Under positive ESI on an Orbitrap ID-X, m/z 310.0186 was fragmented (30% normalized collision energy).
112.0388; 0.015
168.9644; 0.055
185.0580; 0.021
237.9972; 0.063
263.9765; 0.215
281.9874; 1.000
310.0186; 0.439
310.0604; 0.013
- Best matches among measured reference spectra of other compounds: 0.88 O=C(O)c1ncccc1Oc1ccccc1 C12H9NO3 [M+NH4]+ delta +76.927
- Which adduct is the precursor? [M+H]+
- what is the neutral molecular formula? C12H12BrN3O2
- MS2 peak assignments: 281.9874 C10H9BrN3O2+; 263.9765 C10H7BrN3O+; 237.9972 C9H9BrN3+
- List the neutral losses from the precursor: C2H4 (ethylene) to 281.9874; C2H6O (ethanol) to 263.9765
- Which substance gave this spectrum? ethyl 5-amino-1-(3-bromophenyl)-1H-pyrazole-4-carboxylate
- Structure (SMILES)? CCOC(=O)c1cnn(-c2cccc(Br)c2)c1N
